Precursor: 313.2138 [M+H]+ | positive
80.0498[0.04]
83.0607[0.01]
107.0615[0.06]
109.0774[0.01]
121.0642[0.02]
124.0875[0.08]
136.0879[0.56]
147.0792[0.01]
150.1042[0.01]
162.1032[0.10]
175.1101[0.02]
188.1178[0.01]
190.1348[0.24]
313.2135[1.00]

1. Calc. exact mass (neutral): 312.2062
2. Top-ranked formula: C17H24N6
3. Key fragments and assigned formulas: 190.1348 C11H16N3+; 162.1032 C9H12N3+; 136.0879 C7H10N3+; 124.0875 C6H10N3+; 107.0615 C6H7N2+
4. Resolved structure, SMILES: CCc1cc(N2CCC(Nc3cc(C)nc(C)n3)CC2)ncn1
5. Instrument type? Bruker timsTOF Pro 2
6. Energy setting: 20/40/60 eV combined
7. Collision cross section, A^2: 187.2
